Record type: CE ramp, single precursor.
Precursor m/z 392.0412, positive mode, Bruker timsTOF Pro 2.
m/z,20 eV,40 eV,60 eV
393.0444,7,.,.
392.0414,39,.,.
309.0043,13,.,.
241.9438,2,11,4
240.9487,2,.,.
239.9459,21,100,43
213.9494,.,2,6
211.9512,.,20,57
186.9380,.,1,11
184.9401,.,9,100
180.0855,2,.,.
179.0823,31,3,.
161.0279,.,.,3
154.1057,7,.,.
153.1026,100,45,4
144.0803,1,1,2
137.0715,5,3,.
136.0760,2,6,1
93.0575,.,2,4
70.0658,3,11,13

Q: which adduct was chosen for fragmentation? [M+H]+. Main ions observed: 309.0043 C13H11BrFN2O+, 239.9459 C9H4BrFNO+, 211.9512 C8H4BrFN+, 179.0823 C9H11N2O2+, 153.1026 C8H13N2O+, 70.0658 C4H8N+. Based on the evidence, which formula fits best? C17H15BrFN3O2. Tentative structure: Cc1cc(C2CCCN2C(=O)c2cc3c(F)cc(Br)cc3[nH]2)no1.
